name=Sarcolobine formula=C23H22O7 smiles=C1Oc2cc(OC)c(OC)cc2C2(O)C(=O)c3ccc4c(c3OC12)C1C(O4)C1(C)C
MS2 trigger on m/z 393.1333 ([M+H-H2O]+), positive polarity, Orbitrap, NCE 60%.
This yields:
107.0490 (17%)[C7H7O+]  147.0441 (62%)[C9H7O2+]  175.0396 (10%)[C10H7O3+]  176.0471 (29%)[C10H8O3+]
191.0706 (100%)[C11H11O3+]  303.0660 (10%)[C19H11O4+]  335.0930 (16%)[C20H15O5+]
